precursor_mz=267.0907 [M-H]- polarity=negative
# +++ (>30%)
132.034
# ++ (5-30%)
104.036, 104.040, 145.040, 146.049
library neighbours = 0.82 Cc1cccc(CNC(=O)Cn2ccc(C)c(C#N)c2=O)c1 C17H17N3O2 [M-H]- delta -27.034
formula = C13H17ClN2O2
smiles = CCCC(=O)Nc1ccc(Cl)c(NC(=O)CC)c1
instrument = Bruker timsTOF Pro 2
collision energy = 60 eV
ccs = 164.1
